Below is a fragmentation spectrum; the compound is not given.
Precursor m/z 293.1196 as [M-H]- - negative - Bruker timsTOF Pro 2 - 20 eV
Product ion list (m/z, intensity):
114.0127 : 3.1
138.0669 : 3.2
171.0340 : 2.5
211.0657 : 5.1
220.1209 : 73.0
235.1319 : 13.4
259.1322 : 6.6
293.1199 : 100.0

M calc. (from [M-H]-): 293.1196 + 1.0073 = 294.1269 Da
Neutral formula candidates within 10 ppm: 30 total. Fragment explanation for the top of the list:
C14H21F3OS +1.2 ppm, 22%
C12H18N6OS +2.0 ppm, 87%
C9H16F2N6O3 +5.7 ppm, 10%
C12H15FN6O2 +9.6 ppm, 71%
C12H18N6OS accounts for the largest share of fragment intensity and is selected (+2.0 ppm, RDBE 7).
Proposed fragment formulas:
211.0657 C8H11N4OS-, loss of C4H6N2
114.0127 C3H4N3S-, loss of C9H13N3O
In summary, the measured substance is Cc1cnn(CC(C)NCC(=O)Nc2nnc(C)s2)c1, of composition C12H18N6OS.
